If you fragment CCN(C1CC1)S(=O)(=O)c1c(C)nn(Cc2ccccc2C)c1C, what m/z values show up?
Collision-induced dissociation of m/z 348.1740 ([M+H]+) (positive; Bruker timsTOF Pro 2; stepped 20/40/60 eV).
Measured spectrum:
m/z 77.0389 : 7 <C6H5+>, 79.0545 : 6 <C6H7+>, 103.0547 : 6 <C8H7+>, 105.0700 : 100 <C8H9+>, 348.1753 : 17 <C18H26N3O2S+>
